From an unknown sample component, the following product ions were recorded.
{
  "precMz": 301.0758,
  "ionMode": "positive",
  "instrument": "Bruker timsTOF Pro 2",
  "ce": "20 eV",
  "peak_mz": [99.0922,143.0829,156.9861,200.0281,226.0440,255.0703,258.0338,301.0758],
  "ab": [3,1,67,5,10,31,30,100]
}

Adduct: [M+H]+
Neutral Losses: CH2O2 (formic acid (or H2O + CO)) to 255.0703; C2H5NO2 (glycine) to 226.0440
Formula: C13H14ClFN2O3
Name: 2-[4-(2-chloro-6-fluorobenzoyl)piperazin-1-yl]acetic acid
Smiles: O=C(O)CN1CCN(C(=O)c2c(F)cccc2Cl)CC1
